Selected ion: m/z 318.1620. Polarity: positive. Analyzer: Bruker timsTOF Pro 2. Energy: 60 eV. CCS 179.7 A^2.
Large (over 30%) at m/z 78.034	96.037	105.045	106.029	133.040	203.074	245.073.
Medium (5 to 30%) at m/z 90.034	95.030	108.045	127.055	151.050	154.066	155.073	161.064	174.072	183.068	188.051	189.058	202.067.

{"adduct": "[M+H]+", "neutral_losses": "C4H11N (diethylamine) to 245.073", "formula": "C17H20FN3O2", "smiles": "CCN(CC)C(=O)NCc1ccc(Oc2ccc(F)cc2)nc1", "name": "3,3-diethyl-1-{[6-(4-fluorophenoxy)pyridin-3-yl]methyl}urea"}
